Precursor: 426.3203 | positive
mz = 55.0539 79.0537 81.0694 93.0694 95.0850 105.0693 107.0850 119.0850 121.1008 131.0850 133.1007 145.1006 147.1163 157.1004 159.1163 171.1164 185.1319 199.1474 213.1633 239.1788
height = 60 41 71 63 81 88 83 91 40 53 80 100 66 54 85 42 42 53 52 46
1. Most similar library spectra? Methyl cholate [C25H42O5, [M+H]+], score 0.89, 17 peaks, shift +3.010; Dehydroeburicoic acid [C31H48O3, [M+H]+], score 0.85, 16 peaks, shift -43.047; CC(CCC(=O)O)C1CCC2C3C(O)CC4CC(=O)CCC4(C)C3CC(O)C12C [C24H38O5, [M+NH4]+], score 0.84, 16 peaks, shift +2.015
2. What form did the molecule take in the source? [M+NH4]+
3. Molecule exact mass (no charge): 408.2876
4. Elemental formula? C24H40O5
5. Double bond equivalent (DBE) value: 5
6. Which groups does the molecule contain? carboxylic acid, alcohol, steroid-type tetracycle
7. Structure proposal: CC(CCC(=O)O)C1CCC2C3C(O)CC4CC(O)CCC4(C)C3CC(O)C12C
8. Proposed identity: cholic acid
9. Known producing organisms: Homo sapiens, Caenorhabditis elegans
10. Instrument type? Orbitrap ID-X
11. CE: 60% (normalized)
